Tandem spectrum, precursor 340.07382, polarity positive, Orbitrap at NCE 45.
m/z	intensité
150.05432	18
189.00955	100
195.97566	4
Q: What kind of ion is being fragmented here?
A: [M+H]+
Q: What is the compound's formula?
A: C19H14ClNO3
Q: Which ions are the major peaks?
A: 189.00955 C11H6ClO+, 150.05432 C8H8NO2+
Q: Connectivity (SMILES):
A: O=C(Nc1ccc2c(c1)OCCO2)c1cccc2c(Cl)cccc12
Q: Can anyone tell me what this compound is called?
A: 5-chloro-N-(2,3-dihydro-1,4-benzodioxin-6-yl)-1-naphthamide
